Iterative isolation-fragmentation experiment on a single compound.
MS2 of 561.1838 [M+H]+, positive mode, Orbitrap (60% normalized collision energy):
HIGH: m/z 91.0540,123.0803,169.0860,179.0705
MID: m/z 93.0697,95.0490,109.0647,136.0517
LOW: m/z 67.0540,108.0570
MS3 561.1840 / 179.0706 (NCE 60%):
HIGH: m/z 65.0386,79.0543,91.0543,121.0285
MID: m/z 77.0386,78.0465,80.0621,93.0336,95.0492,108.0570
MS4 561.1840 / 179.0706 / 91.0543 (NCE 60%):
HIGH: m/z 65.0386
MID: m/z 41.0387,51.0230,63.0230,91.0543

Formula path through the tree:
C26H33N4O6S2+, minus C16H22N4O3S2 gives C10H11O3+, minus C3H4O3 gives C7H7+
Question: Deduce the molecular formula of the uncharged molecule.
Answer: C26H32N4O6S2
Question: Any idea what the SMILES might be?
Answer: CCNS(=O)(=O)NC(=O)c1csc(CN(CCCc2ccccc2)C(=O)c2cc(OC)c(C)c(OC)c2)n1
